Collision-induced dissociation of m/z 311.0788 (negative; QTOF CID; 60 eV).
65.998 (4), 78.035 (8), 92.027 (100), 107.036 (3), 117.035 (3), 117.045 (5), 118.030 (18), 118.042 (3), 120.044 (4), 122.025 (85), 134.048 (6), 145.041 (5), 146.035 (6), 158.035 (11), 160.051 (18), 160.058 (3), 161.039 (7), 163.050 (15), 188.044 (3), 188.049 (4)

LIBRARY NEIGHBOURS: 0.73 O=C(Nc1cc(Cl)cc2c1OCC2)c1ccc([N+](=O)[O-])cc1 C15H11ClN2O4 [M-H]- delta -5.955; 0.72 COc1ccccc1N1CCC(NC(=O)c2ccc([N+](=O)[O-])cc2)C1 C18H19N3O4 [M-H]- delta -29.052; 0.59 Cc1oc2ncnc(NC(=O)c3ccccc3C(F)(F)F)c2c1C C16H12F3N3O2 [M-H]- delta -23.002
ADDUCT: [M-H]-
CANDIDATE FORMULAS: C15H12N4O4 (+0.7 ppm), C18H11F3N2 (-4.3 ppm), C12H19ClF2N2OS (-4.5 ppm), C9H17ClN4O6 (+7.7 ppm), C15H13ClN6 (-9.4 ppm); 54 CHNOPSFCl formulas within 10 ppm
FORMULA: C15H12N4O4
FRAGMENTS: 160.051 C8H6N3O-; 122.025 C6H4NO2-; 118.030 C7H4NO-
SMILES: Cc1oc2ncnc(NC(=O)c3ccc([N+](=O)[O-])cc3)c2c1C
